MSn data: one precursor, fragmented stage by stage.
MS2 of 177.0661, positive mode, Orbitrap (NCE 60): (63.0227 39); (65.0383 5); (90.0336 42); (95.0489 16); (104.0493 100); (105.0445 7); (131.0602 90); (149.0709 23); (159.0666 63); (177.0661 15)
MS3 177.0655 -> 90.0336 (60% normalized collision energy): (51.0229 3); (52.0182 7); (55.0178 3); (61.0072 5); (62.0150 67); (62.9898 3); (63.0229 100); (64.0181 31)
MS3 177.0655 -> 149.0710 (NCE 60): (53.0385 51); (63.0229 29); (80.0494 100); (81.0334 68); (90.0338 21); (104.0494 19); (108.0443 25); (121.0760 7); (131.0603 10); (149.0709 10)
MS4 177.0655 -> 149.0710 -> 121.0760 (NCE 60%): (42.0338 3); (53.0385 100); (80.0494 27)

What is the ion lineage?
C9H9N2O2+ -(CO)-> C8H9N2O+ -(CO)-> C7H9N2+
{"adduct": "[M+H]+", "formula": "C9H8N2O2", "smiles": "Cc1nc2c(C(=O)O)cccc2[nH]1"}
